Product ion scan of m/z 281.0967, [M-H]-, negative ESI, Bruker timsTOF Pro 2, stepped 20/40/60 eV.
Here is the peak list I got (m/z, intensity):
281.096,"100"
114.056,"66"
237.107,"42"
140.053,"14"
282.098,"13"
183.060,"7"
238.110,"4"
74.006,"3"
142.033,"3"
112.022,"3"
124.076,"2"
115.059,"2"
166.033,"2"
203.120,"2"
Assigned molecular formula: C13H18N2O3S
Candidate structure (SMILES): Cc1nc(CCCC(=O)N2CCC(C(=O)O)C2)cs1
